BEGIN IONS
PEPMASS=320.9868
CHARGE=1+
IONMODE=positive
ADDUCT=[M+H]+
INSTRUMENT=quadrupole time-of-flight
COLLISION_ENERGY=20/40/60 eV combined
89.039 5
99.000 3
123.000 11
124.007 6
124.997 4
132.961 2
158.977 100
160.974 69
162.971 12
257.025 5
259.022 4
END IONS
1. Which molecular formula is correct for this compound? C11H10Cl2N2O3S
2. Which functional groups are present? benzene ring, aryl chloride
3. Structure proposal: Cc1noc(CS(=O)(=O)Cc2ccc(Cl)cc2Cl)n1
